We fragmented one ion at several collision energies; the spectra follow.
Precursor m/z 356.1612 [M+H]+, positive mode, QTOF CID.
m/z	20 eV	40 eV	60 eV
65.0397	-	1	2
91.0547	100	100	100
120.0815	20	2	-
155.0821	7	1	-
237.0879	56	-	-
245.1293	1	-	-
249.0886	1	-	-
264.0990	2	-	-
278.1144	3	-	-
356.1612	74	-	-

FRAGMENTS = 237.0879 C11H13N2O4+; 120.0815 C8H10N+; 91.0547 C7H7+
FORMULA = C19H21N3O4
SMILES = O=C1CC(C(=O)N2CC(c3cc(CO)on3)C2)CN1Cc1ccccc1
